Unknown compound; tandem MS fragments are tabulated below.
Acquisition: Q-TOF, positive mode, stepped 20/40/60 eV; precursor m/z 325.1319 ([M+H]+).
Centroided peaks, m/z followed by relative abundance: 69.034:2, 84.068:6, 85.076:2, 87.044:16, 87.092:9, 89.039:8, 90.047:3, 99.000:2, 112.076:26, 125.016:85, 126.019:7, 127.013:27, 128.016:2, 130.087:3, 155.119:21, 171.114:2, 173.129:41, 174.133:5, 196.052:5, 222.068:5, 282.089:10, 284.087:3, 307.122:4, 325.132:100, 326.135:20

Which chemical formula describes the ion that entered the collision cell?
C16H22ClN2O3+
What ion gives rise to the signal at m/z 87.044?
C4H7O2+
From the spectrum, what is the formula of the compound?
C16H21ClN2O3
In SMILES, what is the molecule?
O=C(O)CCCN1CCN(C(=O)Cc2ccccc2Cl)CC1
